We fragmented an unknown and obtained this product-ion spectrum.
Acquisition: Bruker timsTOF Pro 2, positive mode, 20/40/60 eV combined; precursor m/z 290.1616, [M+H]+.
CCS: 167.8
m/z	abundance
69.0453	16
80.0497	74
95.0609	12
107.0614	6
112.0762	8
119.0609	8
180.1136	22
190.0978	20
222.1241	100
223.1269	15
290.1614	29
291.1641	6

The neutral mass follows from [M+H]+ as 290.1616 - 1.0073 = 289.1543 Da.
A 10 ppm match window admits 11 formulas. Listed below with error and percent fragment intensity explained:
C14H19N5O2 +1.6 ppm, 91%
C11H20FN5O3 -2.4 ppm, 48%
C12H24N3O3P -4.2 ppm, 46%
C9H20ClN9 +4.5 ppm, 85%
The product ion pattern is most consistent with C14H19N5O2 (mass error +1.6 ppm, RDBE 8).
Interpreting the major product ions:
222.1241 C11H16N3O2+, loss of C3H4N2
190.0978 C10H12N3O+, loss of C4H8N2O
180.1136 C9H14N3O+, loss of C5H6N2O
119.0609 C7H7N2+, loss of C7H13N3O2
95.0609 C5H7N2+, loss of C9H13N3O2
80.0497 C5H6N+, loss of C9H14N4O2
69.0453 C3H5N2+, loss of C11H15N3O2
So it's COC1CC(c2ncc[nH]2)N(Cc2nc(C3CC3)no2)C1, which fits C14H19N5O2.
